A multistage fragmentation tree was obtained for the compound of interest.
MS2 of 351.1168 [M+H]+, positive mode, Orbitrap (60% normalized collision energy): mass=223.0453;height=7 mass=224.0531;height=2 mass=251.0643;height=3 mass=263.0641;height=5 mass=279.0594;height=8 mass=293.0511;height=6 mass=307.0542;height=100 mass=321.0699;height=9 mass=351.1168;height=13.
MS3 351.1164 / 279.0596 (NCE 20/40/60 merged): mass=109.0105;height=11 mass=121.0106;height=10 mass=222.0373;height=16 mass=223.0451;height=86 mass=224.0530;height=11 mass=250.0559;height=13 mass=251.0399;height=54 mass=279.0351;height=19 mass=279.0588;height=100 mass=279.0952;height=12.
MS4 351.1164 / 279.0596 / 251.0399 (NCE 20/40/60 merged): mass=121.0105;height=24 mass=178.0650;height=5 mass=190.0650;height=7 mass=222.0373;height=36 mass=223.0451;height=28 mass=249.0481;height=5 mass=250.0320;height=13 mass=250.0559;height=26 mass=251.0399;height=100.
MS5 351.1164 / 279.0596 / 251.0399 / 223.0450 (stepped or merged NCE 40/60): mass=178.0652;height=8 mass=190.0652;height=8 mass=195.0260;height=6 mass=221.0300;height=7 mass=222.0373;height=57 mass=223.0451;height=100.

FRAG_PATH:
C20H19N2O2S+, minus C4H8O gives C16H11N2OS+, minus CH2N gives C15H9NOS+, minus CO gives C14H9NS+
Formula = C20H18N2O2S
Smiles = c1cccc2sc(-c3cc4ccc(N(CC)CC)cc4oc3=O)nc12
Name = Coumarin 6
